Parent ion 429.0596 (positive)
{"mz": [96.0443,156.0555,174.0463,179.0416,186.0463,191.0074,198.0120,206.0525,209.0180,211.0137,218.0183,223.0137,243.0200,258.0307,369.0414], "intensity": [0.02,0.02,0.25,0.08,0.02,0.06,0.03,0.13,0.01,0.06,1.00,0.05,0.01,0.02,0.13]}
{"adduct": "[M+H]+", "formula": "C18H10F6N4S", "precursor_ion": "C18H11F6N4S+", "fragments": "369.0414 C18H8F3N4S+; 223.0137 C10H5F2N2S+", "groups": "aniline nitrogen; benzene ring; pyridine; imidazole; thiazole; trifluoromethyl", "smiles": "FC(F)(F)c1ccc(Nc2nc(-c3c(C(F)(F)F)nc4ccccn34)cs2)cc1", "name": "Antitumor Compound 1", "instrument": "Orbitrap ID-X", "collision_energy": "NCE 60%"}
